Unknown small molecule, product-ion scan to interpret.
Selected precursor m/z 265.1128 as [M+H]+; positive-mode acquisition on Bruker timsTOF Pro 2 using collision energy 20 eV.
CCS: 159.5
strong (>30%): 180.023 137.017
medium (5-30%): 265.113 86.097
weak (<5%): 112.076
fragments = 180.023 C7H6N3OS+, 137.017 C6H5N2S+, 112.076 C6H10NO+, 86.097 C5H12N+
formula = C12H16N4OS
groups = urea, imidazole, thiazole
smiles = CCN(C(=O)NCc1cn2ccsc2n1)C1CC1
